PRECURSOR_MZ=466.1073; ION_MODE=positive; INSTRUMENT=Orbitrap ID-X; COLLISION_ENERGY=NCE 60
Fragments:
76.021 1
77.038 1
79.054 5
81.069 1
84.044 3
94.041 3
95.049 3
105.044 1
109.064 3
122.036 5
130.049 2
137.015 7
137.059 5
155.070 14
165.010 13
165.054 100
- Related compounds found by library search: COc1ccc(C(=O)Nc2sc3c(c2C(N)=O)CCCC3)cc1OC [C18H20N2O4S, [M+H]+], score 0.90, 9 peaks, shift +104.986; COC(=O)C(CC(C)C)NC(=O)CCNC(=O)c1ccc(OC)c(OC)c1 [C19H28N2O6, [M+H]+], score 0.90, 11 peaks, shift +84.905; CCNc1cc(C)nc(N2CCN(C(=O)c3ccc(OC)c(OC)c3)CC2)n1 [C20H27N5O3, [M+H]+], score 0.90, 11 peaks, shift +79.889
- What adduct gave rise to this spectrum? [M+H]+
- Elemental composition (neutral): C22H24ClNO6S
- MS2 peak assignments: 165.054 C9H9O3+; 165.010 C9H6ClO+; 137.015 C8H6Cl+
- Rings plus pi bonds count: 11
- Output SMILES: COc1ccc(C(=O)CC(SCC(NC(C)=O)C(=O)O)c2ccc(Cl)cc2)cc1OC
